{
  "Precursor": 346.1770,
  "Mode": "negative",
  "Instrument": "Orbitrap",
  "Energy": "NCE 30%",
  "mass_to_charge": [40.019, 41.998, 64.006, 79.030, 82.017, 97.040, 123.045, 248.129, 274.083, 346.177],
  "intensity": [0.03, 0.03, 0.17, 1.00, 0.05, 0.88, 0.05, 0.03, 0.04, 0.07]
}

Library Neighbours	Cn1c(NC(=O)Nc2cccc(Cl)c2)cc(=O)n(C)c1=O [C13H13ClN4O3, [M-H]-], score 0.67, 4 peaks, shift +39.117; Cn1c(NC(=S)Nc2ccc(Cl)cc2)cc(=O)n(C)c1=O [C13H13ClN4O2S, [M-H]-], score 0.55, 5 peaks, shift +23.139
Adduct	[M-H]-
Neutral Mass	347.1845
Formula	C18H25N3O4
Fragments	274.083 C13H12N3O4-, 123.045 C7H7O2-, 97.040 C4H5N2O-, 82.017 C3H2N2O-, 79.030 C4H3N2-, 64.006 C3N2-
Groups	amide; methoxy; benzene ring; pyrazole
Smiles	CCCCOc1ccc(C(C)NC(=O)c2cc(=O)[nH]n2C)cc1OC
